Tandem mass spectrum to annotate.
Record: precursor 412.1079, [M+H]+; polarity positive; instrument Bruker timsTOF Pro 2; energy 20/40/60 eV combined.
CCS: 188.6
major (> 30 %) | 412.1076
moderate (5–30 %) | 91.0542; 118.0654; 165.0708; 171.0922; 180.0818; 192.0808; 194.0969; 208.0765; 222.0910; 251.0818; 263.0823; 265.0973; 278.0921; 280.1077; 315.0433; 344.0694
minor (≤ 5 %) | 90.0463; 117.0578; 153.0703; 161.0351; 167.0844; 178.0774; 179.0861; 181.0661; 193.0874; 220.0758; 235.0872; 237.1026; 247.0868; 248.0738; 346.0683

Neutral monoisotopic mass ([M+H]+): 412.1079 - 1.0073 = 411.1006 Da
Considering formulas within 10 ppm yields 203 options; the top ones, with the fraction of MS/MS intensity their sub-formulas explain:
C18H15FN7O2P -0.6 ppm, 100%
C19H17N5O4S +1.2 ppm, 100%
C16H18FN5O5S -1.6 ppm, 99%
Candidate C19H17N5O4S preferred (+1.2 ppm, RDBE 14); candidates such as C18H15FN7O2P achieve the same coverage only with more heteroatom kinds.
Main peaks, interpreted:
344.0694 C16H14N3O4S+, loss of C3H4N2
315.0433 C15H11N2O4S+, loss of C4H7N3
171.0922 C11H11N2+, loss of C8H7N3O4S
118.0654 C8H8N+, loss of C11H10N4O4S
91.0542 C7H7+, loss of C12H11N5O4S; benzyl/tropylium
Each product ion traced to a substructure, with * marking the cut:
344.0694 *Cc1cccc(CNS(=O)(=O)c2ccc3[nH]c(=O)[nH]c(=O)c3c2)c1
171.0922 *Cc1cccc(Cn2ccnc2)c1
118.0654 *Cc1cccc(CN*)c1
Identified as O=c1[nH]c(=O)c2cc(S(=O)(=O)NCc3cccc(Cn4ccnc4)c3)ccc2[nH]1 (molecular formula C19H17N5O4S).
